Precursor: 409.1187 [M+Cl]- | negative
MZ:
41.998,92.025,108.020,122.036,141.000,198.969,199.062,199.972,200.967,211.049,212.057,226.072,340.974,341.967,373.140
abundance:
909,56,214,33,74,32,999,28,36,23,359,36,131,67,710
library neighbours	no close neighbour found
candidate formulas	C17H27O7P (-0.4 ppm), C20H18N6O2 (+0.5 ppm), C18H27ClO6 (-0.8 ppm), C15H21F3N6S (-2.0 ppm); 51 CHNOPSFCl formulas within 5 ppm
formula	C20H18N6O2
fragments	373.140 C20H17N6O2-, 212.057 C10H6N5O-, 41.998 CNO-
diagnostic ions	41.998 = cyanate
class	Benzene and substituted derivatives / Anilides
smiles	Cc1ccc(C)c(NC(=O)Cn2cnc(-c3noc(-c4ccncc4)n3)c2)c1
instrument	Orbitrap ID-X, MSn scans merged into one pseudo-MS2
collision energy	merged NCE 15/20/40/60
